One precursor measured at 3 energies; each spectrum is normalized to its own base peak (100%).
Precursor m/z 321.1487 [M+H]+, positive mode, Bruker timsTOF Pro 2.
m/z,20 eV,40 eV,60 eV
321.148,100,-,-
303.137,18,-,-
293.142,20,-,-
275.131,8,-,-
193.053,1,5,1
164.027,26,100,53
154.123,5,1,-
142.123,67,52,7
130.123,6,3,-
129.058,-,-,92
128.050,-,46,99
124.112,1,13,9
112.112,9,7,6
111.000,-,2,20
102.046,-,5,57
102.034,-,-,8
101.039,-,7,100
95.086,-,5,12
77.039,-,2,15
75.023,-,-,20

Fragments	303.137 C16H20ClN4+; 142.123 C8H16NO+; 124.112 C8H14N+; 111.000 C6H4Cl+; 95.086 C7H11+; 77.039 C6H5+; 75.023 C6H3+
Formula	C16H21ClN4O
Smiles	CCC1(CO)CCCN1Cc1cn(-c2ccc(Cl)cc2)nn1
